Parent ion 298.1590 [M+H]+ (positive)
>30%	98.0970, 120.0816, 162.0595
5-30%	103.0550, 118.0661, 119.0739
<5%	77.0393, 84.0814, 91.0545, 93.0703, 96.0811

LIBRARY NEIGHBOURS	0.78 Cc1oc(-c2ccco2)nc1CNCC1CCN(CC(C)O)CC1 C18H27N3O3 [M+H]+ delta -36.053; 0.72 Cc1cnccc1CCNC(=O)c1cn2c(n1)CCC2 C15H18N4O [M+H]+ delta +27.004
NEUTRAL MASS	297.1511
FORMULA	C14H23N3O2S
SMILES	NC(CNS(=O)(=O)CC1CCNCC1)c1ccccc1
NAME	N-(2-amino-2-phenylethyl)-1-(piperidin-4-yl)methanesulfonamide
INSTRUMENT	Bruker timsTOF Pro 2
COLLISION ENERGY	40 eV
CCS	171.0
